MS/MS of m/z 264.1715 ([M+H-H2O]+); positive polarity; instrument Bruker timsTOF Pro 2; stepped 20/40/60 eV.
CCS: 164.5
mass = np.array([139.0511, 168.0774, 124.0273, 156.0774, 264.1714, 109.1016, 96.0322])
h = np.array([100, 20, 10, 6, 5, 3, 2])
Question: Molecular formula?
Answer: C14H23N3O3
Question: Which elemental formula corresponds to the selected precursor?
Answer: C14H22N3O2+
Question: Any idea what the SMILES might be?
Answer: C(=O)(NCC1(O)CCCC1(C)C)c1cc(OC)n(C)n1
